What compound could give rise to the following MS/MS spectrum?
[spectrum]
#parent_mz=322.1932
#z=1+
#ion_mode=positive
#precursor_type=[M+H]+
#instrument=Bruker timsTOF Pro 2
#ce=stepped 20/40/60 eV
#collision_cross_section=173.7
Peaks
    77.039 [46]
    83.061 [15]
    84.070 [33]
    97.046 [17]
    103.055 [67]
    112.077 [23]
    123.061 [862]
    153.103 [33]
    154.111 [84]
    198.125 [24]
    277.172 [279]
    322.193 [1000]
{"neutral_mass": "321.1853", "fragments": "277.172 C16H22FN2O+, 154.111 C8H14N2O+, 123.061 C8H8F+, 84.070 C4H8N2+", "formula": "C17H24FN3O2", "name": "3-{4-[(4-fluoro-3-methylphenyl)methyl]piperazin-1-yl}oxolane-3-carboxamide", "smiles": "Cc1cc(CN2CCN(C3(C(N)=O)CCOC3)CC2)ccc1F"}
